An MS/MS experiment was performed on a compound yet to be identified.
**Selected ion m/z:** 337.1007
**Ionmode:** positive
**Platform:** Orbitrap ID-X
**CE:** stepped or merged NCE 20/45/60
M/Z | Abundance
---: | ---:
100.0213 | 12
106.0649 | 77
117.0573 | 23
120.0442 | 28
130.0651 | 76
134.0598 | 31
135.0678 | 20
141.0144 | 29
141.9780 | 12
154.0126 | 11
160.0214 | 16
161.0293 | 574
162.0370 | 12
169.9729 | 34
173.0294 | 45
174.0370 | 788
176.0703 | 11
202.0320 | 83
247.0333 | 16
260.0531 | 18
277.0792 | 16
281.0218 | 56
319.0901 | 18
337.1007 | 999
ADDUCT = [M+H]+
PRECURSOR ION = C19H17N2O2S+
FORMULA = C19H16N2O2S
RDBE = 13
GROUPS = amide; ketone; thioether; benzene ring; pyridine
SMILES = CC(=O)Nc1ccc(C(=O)CSc2cccc3cccnc23)cc1
NAME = N-{4-[2-(8-quinolinylsulfanyl)acetyl]phenyl}acetamide
